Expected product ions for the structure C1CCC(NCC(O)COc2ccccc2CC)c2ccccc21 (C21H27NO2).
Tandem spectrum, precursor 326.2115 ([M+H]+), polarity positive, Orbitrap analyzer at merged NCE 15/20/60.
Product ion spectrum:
Dominant (30-100%): 131.0854 [C10H11+] / 196.1334 [C11H18NO2+]. Intermediate (5-30%): 91.0541 [C7H7+]. Minor (0-5%): 56.0494 [C3H6N+] / 74.0598 [C3H8NO+] / 105.0698 [C8H9+] / 116.0620 [C9H8+] / 129.0698 [C10H9+] / 135.0804 [C9H11O+] / 161.0962 [C11H13O+] / 326.2127 [C21H28NO2+].
